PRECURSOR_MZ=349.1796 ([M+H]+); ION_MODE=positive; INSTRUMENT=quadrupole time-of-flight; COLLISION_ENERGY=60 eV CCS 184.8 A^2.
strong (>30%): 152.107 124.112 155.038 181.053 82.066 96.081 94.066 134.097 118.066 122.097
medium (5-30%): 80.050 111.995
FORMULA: C18H25ClN4O
SMILES: O=C(C1CCN(C2CC2)CC1)N1CCN(c2ncccc2Cl)CC1
